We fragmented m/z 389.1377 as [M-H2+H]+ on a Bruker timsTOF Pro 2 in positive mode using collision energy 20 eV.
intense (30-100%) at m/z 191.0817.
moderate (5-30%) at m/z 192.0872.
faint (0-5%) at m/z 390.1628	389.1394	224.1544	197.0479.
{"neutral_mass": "390.1459", "formula": "C19H23ClN4O3", "precursor_ion": "C19H22ClN4O3+", "smiles": "Cc1c(C2OCCC2C(=O)N(C)CC(=O)Nc2cccc(Cl)c2)cnn1C"}
